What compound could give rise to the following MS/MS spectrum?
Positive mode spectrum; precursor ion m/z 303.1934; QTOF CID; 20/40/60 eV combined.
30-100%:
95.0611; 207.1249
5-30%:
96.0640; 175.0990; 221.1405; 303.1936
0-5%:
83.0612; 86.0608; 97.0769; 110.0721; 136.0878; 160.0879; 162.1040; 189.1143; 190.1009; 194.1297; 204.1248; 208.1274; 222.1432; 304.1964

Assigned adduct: [M+H]+. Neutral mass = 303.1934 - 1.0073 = 302.1861 Da.
16 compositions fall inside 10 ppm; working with C15H22N6O (+2.0 ppm; RDBE 8).
How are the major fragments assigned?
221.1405 C11H17N4O+, loss of C4H6N2
207.1249 C10H15N4O+, loss of C5H8N2
175.0990 C9H11N4+, loss of C6H12N2O
160.0879 C9H10N3+, loss of C6H13N3O
136.0878 C7H10N3+, loss of C8H13N3O
97.0769 C5H9N2+, loss of C10H14N4O
95.0611 C5H7N2+, loss of C10H16N4O
Fragments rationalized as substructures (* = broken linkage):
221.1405 *CN1CC(OC)CC1c1nc(C2CC2)n[nH]1
207.1249 *N1CC(OC)CC1c1nc(C2CC2)n[nH]1
175.0990 *C1CC(c2nc(C3CC3)n[nH]2)N(*)C1
160.0879 *C1CC(*)N(Cc2cncn2C)C1
Best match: COC1CC(c2nc(C3CC3)n[nH]2)N(Cc2cncn2C)C1 [C15H22N6O]
